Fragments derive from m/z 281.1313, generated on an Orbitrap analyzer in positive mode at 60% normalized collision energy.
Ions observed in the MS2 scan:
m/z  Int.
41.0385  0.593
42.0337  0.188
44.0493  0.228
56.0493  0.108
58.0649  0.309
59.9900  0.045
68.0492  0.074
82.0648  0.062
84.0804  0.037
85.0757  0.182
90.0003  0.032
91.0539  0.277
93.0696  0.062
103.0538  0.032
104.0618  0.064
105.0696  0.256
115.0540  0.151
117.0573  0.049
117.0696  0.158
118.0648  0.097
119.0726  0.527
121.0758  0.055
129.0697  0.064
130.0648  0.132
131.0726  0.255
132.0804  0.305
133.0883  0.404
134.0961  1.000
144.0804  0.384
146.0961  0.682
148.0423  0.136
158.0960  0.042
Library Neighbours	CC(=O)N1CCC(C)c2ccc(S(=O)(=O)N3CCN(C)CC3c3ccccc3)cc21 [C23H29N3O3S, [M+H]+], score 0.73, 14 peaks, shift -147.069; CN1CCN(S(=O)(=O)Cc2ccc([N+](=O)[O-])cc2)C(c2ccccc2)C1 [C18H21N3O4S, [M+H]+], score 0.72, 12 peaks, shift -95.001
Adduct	[M+H]+
Candidate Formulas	C14H20N2O2S (-1.9 ppm), C16H21ClO2 (+3.6 ppm), C14H17F5 (-3.6 ppm), C15H21O3P (+4.3 ppm), C7H20N8S2 (-4.3 ppm); 12 CHNOPSFCl formulas within 5 ppm
Formula	C14H20N2O2S
Precursor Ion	C14H21N2O2S+
Diagnostic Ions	91.0539 = benzyl/tropylium
Groups	tertiary amine; sulfonamide; benzene ring; piperazine
Smiles	CN1CCN(S(=O)(=O)C2CC2)C(c2ccccc2)C1
